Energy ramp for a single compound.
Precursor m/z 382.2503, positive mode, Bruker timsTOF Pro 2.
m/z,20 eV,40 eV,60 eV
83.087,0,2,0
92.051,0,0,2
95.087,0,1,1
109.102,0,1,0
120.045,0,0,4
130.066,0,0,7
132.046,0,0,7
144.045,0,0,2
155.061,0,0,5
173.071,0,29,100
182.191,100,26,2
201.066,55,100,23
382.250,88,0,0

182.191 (C12H24N+) rules the low-energy spectrum, and 173.071 (C10H9N2O+) rules the high-energy one.
ADDUCT: [M+H]+
FORMULA: C23H31N3O2
SMILES: O=C(CCc1nc2ccccc2c(=O)[nH]1)N1CCCC1CCC1CCCCC1
